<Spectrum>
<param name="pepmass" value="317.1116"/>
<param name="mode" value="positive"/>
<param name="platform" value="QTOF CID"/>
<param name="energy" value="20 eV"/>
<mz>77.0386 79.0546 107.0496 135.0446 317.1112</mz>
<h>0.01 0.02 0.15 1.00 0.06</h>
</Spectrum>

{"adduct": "[M+H]+", "formula": "C14H15F3N2O3", "fragments": "135.0446 C8H7O2+; 107.0496 C7H7O+", "rdbe": "7", "smiles": "NC(=O)C1CN(C(=O)c2ccoc2C2CC2)CC1C(F)(F)F"}
